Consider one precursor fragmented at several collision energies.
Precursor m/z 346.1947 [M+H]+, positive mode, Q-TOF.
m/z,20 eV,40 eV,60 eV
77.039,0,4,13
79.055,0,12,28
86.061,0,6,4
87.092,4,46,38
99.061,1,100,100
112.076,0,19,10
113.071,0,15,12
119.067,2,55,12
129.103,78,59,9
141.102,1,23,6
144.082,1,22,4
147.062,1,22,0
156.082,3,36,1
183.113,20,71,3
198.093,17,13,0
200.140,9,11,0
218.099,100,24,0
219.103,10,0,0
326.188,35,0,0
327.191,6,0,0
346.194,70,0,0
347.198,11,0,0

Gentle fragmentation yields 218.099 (C10H14F2NO2+) as the main ion, while stronger fragmentation makes 99.061 (C6H8F+) the main ion.
Formula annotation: C16H25F2N3O3
Inferred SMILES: CC(=O)N1CCN(C(=O)CCNC(=O)C2CCC(F)(F)CC2)CC1
